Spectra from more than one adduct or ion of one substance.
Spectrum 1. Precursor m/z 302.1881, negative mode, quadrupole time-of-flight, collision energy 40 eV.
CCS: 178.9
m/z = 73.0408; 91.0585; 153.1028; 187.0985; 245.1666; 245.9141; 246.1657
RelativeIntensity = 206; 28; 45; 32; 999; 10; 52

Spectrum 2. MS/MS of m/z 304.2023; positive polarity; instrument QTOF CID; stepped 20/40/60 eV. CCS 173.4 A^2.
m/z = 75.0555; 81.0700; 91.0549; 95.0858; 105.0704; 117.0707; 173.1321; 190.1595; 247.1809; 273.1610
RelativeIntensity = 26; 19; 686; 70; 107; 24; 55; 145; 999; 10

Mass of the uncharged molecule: 303.1954 from 302.1881 as [M-H]-; 303.1950 from 304.2023 as [M+H]+.
formula: C17H25N3O2
fragments: from the [M-H]- precursor, 245.1666 C15H21N2O-, 187.0985 C12H13NO-, 153.1028 C8H13N2O-, 73.0408 C2H5N2O-
smiles: CNC(=O)NCC(=O)NCC1(Cc2ccccc2)CCCC1
